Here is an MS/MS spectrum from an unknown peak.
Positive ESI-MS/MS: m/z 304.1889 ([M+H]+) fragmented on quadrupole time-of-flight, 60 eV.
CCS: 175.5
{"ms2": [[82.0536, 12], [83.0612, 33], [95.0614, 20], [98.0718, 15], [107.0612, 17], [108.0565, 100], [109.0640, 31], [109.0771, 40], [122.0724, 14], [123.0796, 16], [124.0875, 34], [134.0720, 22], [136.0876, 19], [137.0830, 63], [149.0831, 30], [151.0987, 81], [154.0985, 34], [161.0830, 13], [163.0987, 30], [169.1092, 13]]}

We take [M+H]+, so the intact neutral weighs 304.1889 - 1.0073 = 303.1816 Da.
At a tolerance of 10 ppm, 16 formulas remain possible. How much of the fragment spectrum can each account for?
C11H22FN7O2 -0.9 ppm, 85%
C12H26N5O2P -2.6 ppm, 85%
C14H21N7O +2.9 ppm, 100%
C11H25N7OS -8.3 ppm, 85%
Highest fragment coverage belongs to C14H21N7O, which deviates by +2.9 ppm and has RDBE 8.
Which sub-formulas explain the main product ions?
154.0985 C7H12N3O+, loss of C7H10N4
151.0987 C7H11N4+, loss of C7H11N3O
149.0831 C7H9N4+, loss of C7H13N3O
137.0830 C6H9N4+, loss of C8H13N3O
124.0875 C6H10N3+, loss of C8H12N4O
109.0771 C6H9N2+, loss of C8H13N5O
108.0565 C5H6N3+, loss of C9H16N4O
These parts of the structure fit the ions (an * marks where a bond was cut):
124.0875 *C(*)Cn1nc(C)nc1C
108.0565 *c1cc(C)nc(N)n1
The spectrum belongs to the C14H21N7O compound Cc1cc(N2CCOC(Cn3nc(C)nc3C)C2)nc(N)n1.
